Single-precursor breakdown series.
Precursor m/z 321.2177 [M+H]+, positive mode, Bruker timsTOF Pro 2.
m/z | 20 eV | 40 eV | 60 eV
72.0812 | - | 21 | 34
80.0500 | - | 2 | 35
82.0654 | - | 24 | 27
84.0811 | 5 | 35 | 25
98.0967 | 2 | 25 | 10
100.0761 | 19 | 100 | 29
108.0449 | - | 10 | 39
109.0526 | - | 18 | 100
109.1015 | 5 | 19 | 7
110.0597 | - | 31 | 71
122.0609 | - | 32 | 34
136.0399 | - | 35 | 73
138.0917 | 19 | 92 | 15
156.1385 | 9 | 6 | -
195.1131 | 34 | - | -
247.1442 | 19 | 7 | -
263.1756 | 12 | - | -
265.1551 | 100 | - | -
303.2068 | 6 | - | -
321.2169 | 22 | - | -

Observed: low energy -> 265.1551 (C14H21N2O3+) base peak; high energy -> 109.0526 (C6H7NO+) base peak.
{"fragments": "265.1551 C14H21N2O3+; 263.1756 C15H23N2O2+; 247.1442 C14H19N2O2+; 195.1131 C10H15N2O2+; 138.0917 C8H12NO+; 136.0399 C7H6NO2+; 122.0609 C7H8NO+; 110.0597 C6H8NO+", "formula": "C18H28N2O3", "smiles": "CC1(C)CC(NCC(=O)Nc2ccccc2OCC)C(C)(C)O1", "name": "N-(2-ethoxyphenyl)-2-[(2,2,5,5-tetramethyloxolan-3-yl)amino]acetamide"}
